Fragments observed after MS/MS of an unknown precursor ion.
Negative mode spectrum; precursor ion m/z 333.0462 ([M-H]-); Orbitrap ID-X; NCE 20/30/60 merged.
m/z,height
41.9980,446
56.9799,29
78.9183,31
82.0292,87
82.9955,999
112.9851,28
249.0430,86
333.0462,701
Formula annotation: C16H15ClN2O2S. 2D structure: s1cccc1C(=O)NCC1CC(=O)N(c2ccc(Cl)cc2)C1.
